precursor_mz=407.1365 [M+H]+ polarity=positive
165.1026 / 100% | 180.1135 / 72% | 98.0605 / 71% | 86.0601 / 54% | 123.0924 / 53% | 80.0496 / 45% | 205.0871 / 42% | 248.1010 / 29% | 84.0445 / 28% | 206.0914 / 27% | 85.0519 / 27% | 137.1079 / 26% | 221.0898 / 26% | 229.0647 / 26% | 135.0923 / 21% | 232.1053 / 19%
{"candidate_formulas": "C16H21F3N4O3S (+1.4 ppm), C14H27FO10S (-4.1 ppm), C23H22ClF3O (-4.7 ppm), C12H24ClFN4O8 (+6.3 ppm); 176 CHNOPSFCl formulas within 10 ppm", "formula": "C16H21F3N4O3S", "fragments": "248.1010 C10H13F3N3O+, 180.1135 C9H14N3O+, 165.1026 C9H13N2O+, 86.0601 C4H8NO+, 80.0496 C5H6N+", "smiles": "Cc1nn(CC(F)(F)F)c(C)c1C1COCCN1S(=O)(=O)CC1(C#N)CC1", "instrument": "Bruker timsTOF Pro 2", "collision_energy": "40 eV", "ccs": "181.3"}
